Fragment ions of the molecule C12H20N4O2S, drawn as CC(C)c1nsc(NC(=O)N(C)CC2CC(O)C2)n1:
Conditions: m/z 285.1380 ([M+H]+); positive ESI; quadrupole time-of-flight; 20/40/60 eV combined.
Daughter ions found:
MZ Int.
170.0388 1.00
116.1073 0.74
285.1387 0.37
67.0546 0.14
98.0967 0.07
155.0152 0.06
172.0350 0.06
144.0594 0.05
154.0075 0.04
Ion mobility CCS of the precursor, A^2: 165.0
